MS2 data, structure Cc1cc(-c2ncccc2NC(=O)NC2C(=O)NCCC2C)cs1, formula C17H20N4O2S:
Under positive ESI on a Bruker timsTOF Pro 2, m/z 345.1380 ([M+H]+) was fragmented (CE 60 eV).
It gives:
{"peak_mz": [199.0332, 217.0439, 155.0609, 184.0641, 172.0222, 202.0203, 173.0290, 156.0682],
 "RelativeIntensity": [100, 48, 29, 26, 20, 19, 18, 16],
 "label": ["C11H7N2S+", "C11H9N2OS+", "", "C11H8N2O+", "C10H6NS+", "C10H6N2OS+", "C10H7NS+", ""]}
